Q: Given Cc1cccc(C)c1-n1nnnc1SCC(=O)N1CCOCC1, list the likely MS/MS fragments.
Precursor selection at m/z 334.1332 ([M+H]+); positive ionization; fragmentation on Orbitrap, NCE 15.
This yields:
160.0425|100 [C6H10NO2S+] 118.0318|62 [C4H8NOS+] 334.1334|24 [C15H20N5O2S+] 219.0589|22 132.0476|16 [C5H10NOS+] 88.0754|13 [C4H10NO+] 191.0637|7 247.0651|5 [C11H11N4OS+] 177.0481|3 116.0163|2 [C4H6NOS+]
